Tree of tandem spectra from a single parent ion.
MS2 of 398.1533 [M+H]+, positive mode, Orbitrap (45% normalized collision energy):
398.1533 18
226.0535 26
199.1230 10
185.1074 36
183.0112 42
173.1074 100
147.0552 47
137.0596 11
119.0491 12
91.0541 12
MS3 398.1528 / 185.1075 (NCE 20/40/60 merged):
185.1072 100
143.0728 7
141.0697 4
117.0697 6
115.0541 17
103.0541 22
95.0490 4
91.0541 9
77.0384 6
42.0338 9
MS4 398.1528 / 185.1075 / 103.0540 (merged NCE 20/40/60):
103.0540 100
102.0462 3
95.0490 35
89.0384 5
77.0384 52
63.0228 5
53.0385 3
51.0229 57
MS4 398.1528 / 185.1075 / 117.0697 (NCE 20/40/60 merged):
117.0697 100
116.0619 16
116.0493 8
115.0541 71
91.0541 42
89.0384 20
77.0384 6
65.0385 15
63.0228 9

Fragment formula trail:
C21H24N3O3S+, minus C9H11NO3S gives C12H13N2+, minus C4H6N2 gives C8H7+
FORMULA	C21H23N3O3S
SMILES	CC(=O)c1ccc(S(=O)(=O)NCCn2nc(C)c(-c3ccccc3)c2C)cc1
